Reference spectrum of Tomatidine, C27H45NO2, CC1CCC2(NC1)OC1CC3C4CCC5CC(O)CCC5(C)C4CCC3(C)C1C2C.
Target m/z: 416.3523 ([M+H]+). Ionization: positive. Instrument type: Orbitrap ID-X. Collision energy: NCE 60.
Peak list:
s, 30-100% at m/z 161.133 [C12H17+].
m, 5-30% at m/z 70.065 [C4H8N+] / 81.070 [C6H9+] / 91.054 [C7H7+] / 93.070 [C7H9+] / 95.085 [C7H11+] / 105.070 [C8H9+] / 107.085 [C8H11+] / 119.085 [C9H11+] / 121.101 [C9H13+] / 124.112 [C8H14N+] / 126.128 [C8H16N+] / 133.101 [C10H13+] / 135.117 [C10H15+] / 145.101 [C11H13+] / 147.117 [C11H15+] / 159.117 [C12H15+] / 173.133 [C13H17+] / 255.212 [C19H27+].
